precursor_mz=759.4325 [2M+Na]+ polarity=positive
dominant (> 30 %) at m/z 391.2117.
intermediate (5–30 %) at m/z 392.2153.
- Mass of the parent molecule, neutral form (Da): 368.2212
- MolecularFormula: C21H28N4O2
- MS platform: Bruker timsTOF Pro 2
- Which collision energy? 40 eV
- CCS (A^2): 269.7
